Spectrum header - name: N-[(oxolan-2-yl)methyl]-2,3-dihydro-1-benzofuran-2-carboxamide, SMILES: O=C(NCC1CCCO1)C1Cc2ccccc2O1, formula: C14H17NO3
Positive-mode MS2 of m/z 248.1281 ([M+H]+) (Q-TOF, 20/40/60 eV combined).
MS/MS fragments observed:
weak [0-5%]: 84.082 [C5H10N+],176.071 [C10H10NO2+],230.118 [C14H16NO2+]
medium [5-30%]: 85.066 [C5H9O+],102.092 [C5H12NO+],112.077 [C6H10NO+],164.072 [C9H10NO2+]
strong [30-100%]: 91.055 [C7H7+],119.050 [C8H7O+],248.129 [C14H18NO3+]
CCS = 156.6
